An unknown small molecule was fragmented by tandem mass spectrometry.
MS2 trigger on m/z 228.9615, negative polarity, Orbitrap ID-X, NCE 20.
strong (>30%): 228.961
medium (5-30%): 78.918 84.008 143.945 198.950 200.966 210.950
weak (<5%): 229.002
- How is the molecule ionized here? [M-H]-
- Monoisotopic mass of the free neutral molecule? 229.9691
- Precursor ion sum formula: C7H6BrN2O2-
- Composition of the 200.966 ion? C6H6BrN2O-
- Neutral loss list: H2O (water) to 210.950; CO (carbon monoxide) to 200.966; CH2O (formaldehyde) to 198.950
- Which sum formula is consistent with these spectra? C7H7BrN2O2
- How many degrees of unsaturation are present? 5
- What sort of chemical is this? Organic acids and derivatives > Carboxylic acids and derivatives
- Give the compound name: Mukanadin C
- SMILES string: O=C1NCC(O)n2cc(Br)cc21
- Typical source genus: Agelas
